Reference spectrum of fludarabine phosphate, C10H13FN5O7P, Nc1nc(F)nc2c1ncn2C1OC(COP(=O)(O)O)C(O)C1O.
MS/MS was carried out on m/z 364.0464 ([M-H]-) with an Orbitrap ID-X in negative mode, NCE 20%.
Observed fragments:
- ≤ 5 %: 272.022	150.980
- 5–30 %: 152.037
- > 30 %: 78.959	364.045	211.001	96.969
